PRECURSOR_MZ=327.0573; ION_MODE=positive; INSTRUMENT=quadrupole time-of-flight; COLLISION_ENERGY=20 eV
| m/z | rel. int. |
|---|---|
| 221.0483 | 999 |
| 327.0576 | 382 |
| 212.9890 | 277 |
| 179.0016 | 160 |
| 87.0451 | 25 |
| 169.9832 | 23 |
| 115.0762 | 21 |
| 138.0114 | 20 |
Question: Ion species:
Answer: [M+H]+
Question: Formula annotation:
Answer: C14H15ClN2O3S
Question: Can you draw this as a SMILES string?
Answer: CCOC(=O)C(CC)Sc1nnc(-c2ccccc2Cl)o1
Question: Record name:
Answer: ethyl 2-{[5-(2-chlorophenyl)-1,3,4-oxadiazol-2-yl]sulfanyl}butanoate
